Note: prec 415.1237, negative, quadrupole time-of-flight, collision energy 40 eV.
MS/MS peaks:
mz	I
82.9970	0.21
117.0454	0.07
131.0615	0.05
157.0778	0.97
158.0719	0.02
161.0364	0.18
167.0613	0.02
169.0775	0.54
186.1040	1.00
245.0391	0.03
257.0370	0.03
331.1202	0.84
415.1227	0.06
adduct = [M-H]-
neutral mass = 416.1307
precursor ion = C23H19N4O2S-
fragments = 331.1202 C19H15N4O2-; 186.1040 C11H12N3-; 169.0775 C11H9N2-; 157.0778 C10H9N2-; 82.9970 C4H3S-
formula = C23H20N4O2S
rdbe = 16
groups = amide, benzene ring, pyrrolidine, thiophene, imidazole
smiles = c12ccccc1[nH]c(C1CCCN1C(=O)c1ccc(NC(=O)c3cccs3)cc1)n2
